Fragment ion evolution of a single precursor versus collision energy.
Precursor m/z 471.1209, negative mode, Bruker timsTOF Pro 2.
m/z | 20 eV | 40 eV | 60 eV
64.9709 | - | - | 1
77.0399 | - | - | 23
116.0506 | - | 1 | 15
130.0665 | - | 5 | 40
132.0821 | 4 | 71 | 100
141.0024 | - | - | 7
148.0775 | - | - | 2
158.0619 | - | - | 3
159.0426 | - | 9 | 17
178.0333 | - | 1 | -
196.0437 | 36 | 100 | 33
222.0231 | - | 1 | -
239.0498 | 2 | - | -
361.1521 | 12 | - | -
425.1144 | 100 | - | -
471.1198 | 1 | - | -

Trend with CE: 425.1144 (C20H20F3N2O3S-) dominant early, 132.0821 (C9H10N-) dominant late.
adduct: [M+HCOO]-
formula: C20H21F3N2O3S
smiles: CC(Cc1ccc(C(F)(F)F)cc1)NC(=O)N1CCS(=O)(=O)c2ccccc2C1
